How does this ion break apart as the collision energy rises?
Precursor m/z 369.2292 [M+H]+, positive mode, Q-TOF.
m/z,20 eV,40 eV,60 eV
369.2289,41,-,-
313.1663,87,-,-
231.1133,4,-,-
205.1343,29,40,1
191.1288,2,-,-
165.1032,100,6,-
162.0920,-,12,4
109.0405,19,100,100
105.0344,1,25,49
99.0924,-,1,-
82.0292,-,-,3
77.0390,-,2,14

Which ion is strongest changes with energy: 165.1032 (C9H13N2O+) at the low end, 109.0405 (C5H5N2O+) at the high end.
FRAGMENTS	313.1663 C17H21N4O2+, 205.1343 C12H17N2O+, 165.1032 C9H13N2O+, 162.0920 C10H12NO+, 109.0405 C5H5N2O+, 105.0344 C7H5O+, 77.0390 C6H5+
FORMULA	C21H28N4O2
SMILES	Cc1nn(C(C)(C)C)cc1C(=O)N1CCCN(C(=O)c2ccccc2)CC1
